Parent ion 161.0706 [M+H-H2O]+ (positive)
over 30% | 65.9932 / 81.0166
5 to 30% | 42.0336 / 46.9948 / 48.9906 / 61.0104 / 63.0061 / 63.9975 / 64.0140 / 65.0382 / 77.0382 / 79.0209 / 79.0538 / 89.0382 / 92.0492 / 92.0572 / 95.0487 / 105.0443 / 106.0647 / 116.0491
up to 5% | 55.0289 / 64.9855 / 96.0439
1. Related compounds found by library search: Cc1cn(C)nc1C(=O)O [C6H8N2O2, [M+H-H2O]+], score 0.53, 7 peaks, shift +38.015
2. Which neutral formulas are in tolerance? C9H10N2O2 (-1.9 ppm), C4H11ClN6 (+2.9 ppm)
3. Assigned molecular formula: C9H10N2O2
4. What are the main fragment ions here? 116.0491 C8H6N+, 105.0443 C6H5N2+, 92.0492 C6H6N+
5. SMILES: Nc1ncc2c(c1C(=O)O)CCC2
6. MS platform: Orbitrap ID-X
7. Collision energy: 60% (normalized)
